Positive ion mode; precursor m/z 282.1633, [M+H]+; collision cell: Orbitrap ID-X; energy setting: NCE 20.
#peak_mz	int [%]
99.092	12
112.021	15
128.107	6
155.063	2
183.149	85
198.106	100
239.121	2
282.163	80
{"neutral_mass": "281.1562", "formula": "C14H23N3OS", "smiles": "CCCCC(=O)N1CCN(Cc2nc(C)cs2)CC1"}
